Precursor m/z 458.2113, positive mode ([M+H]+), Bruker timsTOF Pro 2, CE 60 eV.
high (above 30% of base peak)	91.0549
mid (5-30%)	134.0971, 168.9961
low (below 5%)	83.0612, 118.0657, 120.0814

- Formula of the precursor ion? C24H32N3O4S+
- Give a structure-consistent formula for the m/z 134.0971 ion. C9H12N+
- If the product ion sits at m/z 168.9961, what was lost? C17H27N3O
- Which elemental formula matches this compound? C24H31N3O4S
- Groups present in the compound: amide, tertiary amine, sulfonamide, benzene ring, piperazine, morpholine
- Report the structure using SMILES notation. CC1CN(C(=O)c2cccc(S(=O)(=O)N3CCN(Cc4ccccc4)CC3)c2)CC(C)O1
